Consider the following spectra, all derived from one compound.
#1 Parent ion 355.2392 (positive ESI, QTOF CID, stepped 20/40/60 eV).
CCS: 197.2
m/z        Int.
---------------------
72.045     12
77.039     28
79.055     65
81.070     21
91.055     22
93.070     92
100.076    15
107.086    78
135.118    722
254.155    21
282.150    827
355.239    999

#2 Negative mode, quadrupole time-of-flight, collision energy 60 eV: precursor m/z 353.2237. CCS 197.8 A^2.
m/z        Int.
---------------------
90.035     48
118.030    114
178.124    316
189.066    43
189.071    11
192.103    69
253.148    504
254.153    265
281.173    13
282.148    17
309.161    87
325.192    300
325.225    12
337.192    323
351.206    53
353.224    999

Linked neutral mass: 354.2319 from 355.2392 as [M+H]+; 354.2310 from 353.2237 as [M-H]-
formula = C22H30N2O2
fragments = from the [M+H]+ precursor, 282.150 C18H20NO2+, 135.118 C10H15+, 107.086 C8H11+, 93.070 C7H9+, 79.055 C6H7+
smiles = CCN(CC)C(=O)c1cccc(NC(=O)C23CC4CC(CC(C4)C2)C3)c1
